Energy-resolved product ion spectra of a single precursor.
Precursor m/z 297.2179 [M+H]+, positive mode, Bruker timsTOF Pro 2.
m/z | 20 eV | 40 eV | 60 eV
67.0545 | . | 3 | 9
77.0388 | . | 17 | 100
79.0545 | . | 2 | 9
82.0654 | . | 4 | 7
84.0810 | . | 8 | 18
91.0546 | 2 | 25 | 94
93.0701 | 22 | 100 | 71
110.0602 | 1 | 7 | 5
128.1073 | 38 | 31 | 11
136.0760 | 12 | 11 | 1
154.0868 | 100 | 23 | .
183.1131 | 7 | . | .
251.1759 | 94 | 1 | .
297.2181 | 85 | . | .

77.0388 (C6H5+) becomes the base peak at high energy, while 154.0868 (C8H12NO2+) holds that role at low energy.
Question: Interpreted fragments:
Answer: 251.1759 C14H23N2O2+, 154.0868 C8H12NO2+, 136.0760 C8H10NO+, 128.1073 C7H14NO+, 93.0701 C7H9+, 91.0546 C7H7+, 84.0810 C5H10N+, 77.0388 C6H5+
Question: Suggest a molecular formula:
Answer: C16H28N2O3
Question: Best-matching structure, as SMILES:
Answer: O=C(NCCC1CC(OCC)C1)N1C2CCC1CC(O)C2
